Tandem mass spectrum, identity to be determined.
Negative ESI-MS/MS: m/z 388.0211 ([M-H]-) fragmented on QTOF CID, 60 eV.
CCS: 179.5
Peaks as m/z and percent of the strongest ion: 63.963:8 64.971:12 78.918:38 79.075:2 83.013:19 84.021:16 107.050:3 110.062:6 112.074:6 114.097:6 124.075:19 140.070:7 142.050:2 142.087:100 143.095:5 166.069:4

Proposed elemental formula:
C15H20BrNO4S
Please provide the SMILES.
O=C(O)CC1CCCN(S(=O)(=O)CCc2ccccc2Br)C1
